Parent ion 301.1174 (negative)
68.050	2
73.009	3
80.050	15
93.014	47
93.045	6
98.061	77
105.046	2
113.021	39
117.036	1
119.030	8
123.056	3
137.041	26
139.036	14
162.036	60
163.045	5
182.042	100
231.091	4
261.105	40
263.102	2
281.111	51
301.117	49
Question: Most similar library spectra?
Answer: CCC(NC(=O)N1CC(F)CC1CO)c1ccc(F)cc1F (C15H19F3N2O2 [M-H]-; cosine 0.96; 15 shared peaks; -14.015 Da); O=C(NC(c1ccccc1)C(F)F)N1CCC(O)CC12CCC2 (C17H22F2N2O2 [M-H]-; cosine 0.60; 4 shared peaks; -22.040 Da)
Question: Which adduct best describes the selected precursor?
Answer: [M-H]-
Question: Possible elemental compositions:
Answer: C16H21ClF2O (-0.7 ppm), C14H17F3N2O2 (+1.5 ppm), C8H22N4O6S (-4.4 ppm), C9H18N8O2S (-8.8 ppm); 38 CHNOPSFCl formulas within 10 ppm
Question: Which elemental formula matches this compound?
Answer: C14H17F3N2O2
Question: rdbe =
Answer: 6
Question: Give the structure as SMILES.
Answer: CC(NC(=O)N1CC(F)CC1CO)c1ccc(F)cc1F
Question: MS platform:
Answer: Bruker timsTOF Pro 2
Question: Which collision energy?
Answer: stepped 20/40/60 eV
Question: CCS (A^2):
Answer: 166.5
